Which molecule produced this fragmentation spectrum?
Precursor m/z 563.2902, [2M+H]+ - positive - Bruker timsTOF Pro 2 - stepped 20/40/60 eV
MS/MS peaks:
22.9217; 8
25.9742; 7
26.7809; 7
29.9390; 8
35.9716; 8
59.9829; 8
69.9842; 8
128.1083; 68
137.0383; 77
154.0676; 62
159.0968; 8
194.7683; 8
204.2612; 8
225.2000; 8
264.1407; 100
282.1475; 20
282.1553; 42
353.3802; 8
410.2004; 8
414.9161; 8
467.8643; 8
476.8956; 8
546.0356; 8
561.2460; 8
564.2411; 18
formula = C15H20FNO3
name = 3-ethyl-3-[(4-fluoro-2-methylphenyl)formamido]pentanoic acid
smiles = CCC(CC)(CC(=O)O)NC(=O)c1ccc(F)cc1C
